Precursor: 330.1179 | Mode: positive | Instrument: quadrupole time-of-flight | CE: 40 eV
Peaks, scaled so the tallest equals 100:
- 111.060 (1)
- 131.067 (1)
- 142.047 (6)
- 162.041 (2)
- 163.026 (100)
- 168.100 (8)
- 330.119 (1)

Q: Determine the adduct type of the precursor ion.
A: [M+H]+
Q: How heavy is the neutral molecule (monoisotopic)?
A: 329.1100
Q: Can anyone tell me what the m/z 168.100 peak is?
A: C7H13F3N+
Q: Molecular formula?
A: C13H14F3N5O2
Q: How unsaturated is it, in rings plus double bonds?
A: 8
Q: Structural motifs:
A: amide; piperidine; pyrazole; pyrimidine; trifluoromethyl
Q: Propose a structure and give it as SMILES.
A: CC1CCC(C(F)(F)F)CN1C(=O)c1n[nH]c2c(=O)[nH]cnc12
